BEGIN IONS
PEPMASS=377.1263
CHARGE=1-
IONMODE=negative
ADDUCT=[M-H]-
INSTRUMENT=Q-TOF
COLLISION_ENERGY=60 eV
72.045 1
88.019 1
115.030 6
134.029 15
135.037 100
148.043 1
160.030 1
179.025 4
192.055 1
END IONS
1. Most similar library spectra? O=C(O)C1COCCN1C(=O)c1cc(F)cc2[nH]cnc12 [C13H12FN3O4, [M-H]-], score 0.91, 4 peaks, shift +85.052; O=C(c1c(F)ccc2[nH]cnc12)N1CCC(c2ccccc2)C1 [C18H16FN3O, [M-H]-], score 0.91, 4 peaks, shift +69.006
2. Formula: C17H19FN4O5
3. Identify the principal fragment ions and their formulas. 135.037 C7H4FN2-, 134.029 C7H3FN2-, 115.030 C7H3N2-
4. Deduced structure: CC(=O)N(CC(=O)O)CC1CN(C(=O)c2cc(F)cc3[nH]cnc23)CCO1
5. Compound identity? 2-(N-{[4-(6-fluoro-1H-1,3-benzodiazole-4-carbonyl)morpholin-2-yl]methyl}acetamido)acetic acid
